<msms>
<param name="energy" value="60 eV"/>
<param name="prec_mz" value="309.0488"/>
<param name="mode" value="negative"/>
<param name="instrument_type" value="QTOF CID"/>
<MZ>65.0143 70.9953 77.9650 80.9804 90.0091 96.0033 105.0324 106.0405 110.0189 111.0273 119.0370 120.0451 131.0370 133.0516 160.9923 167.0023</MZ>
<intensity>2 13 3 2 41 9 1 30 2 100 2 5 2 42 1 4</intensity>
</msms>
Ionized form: [M-H]-
Computed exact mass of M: 310.0558
Formula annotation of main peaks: 167.0023 C5H3N4OS-, 133.0516 C6H5N4-, 111.0273 C6H7S-, 106.0405 C5H4N3-, 96.0033 C5H4S-
Name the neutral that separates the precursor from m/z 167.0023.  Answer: C7H10OS
Candidate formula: C12H14N4O2S2
Detected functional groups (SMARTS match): aniline nitrogen; nitrile; sulfonamide; thiophene; pyrazole
In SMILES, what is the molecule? Cc1cc(S(=O)(=O)Nc2c(C#N)c(C)nn2C)sc1C
